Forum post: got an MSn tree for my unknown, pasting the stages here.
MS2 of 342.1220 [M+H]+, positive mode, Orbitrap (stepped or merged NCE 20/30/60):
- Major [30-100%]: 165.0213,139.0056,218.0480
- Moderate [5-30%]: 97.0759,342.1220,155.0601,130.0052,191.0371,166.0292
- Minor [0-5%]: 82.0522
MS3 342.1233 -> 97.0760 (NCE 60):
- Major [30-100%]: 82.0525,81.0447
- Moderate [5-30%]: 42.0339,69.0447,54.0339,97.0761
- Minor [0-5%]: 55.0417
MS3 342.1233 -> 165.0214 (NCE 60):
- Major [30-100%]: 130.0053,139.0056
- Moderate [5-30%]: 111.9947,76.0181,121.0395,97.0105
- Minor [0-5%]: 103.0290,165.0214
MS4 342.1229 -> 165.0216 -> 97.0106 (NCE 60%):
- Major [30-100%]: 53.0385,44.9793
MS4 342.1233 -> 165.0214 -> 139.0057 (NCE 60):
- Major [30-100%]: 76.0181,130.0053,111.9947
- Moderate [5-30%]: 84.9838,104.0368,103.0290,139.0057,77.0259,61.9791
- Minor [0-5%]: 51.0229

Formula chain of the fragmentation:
C16H17ClN7+ -(C11H8ClN5)-> C5H9N2+
C16H17ClN7+ -(C8H11N5)-> C8H6ClN2+ -(C2H2)-> C6H4ClN2+
Which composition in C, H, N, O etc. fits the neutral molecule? C16H16ClN7. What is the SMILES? CCc1nccn1Cc1cn(Cc2cn3cc(Cl)ccc3n2)nn1.
